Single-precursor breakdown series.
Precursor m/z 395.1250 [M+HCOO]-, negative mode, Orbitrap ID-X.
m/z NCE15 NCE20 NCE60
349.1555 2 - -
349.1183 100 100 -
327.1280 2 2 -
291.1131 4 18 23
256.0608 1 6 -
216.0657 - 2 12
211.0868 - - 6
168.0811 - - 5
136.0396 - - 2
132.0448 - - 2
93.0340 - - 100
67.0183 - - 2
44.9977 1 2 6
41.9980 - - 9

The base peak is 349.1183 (C20H17N2O4-) when the collision energy is low and 93.0340 (C6H5O-) when it is high.
Question: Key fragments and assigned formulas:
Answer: 349.1183 C20H17N2O4-; 93.0340 C6H5O-
Question: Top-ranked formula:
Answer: C20H18N2O4
Question: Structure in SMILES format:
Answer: O=C(COc1ccccc1)Nc1cccc(C(=O)NCc2ccco2)c1
